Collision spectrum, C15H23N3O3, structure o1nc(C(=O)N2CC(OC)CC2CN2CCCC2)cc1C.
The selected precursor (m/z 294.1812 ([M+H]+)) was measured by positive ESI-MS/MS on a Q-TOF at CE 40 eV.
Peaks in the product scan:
80.0494	11
82.0653	9
84.0444	6
97.0650	10
108.0449	29
110.0241	81
121.0762	6
128.1068	5
136.1127	8
149.0714	7
191.0819	11
223.1084	100
Ion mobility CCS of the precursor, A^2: 169.5
